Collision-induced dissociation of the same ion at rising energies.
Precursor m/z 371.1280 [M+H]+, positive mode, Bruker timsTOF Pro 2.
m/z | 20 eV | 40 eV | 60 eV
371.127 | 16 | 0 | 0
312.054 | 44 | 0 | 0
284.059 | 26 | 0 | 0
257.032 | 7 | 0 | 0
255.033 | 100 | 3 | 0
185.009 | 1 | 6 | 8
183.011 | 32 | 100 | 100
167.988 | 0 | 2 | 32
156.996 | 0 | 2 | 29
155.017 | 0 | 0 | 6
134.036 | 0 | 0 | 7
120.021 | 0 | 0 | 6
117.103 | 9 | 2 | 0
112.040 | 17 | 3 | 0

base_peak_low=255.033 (C11H11O5S+); base_peak_high=183.011 (C8H7O3S+)
FORMULA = C16H22N2O6S
SMILES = CC(C)NC(=O)CNC(=O)CCS(=O)(=O)c1ccc2c(c1)OCCO2
